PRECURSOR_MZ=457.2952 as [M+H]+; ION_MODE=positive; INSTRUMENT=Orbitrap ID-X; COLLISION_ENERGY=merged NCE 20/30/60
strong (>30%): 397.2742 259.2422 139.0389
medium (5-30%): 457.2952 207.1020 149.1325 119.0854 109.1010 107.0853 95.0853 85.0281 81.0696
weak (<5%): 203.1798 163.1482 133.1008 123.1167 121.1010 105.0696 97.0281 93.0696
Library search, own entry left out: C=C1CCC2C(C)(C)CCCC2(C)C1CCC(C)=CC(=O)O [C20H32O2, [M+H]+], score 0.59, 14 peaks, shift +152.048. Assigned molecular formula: C28H40O5. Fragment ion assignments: 397.2742 C26H37O3+, 259.2422 C19H31+, 139.0389 C7H7O3+. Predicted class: Organoheterocyclic compounds / Naphthopyrans. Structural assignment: o1c(C)cc(=O)c2c1OC1(C)CCC3C(C)(CCC4C(C)(C)C(OC(C)=O)CCC43C)C1C2. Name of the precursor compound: Chevalone C. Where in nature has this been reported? Aspergillus chevalieri.
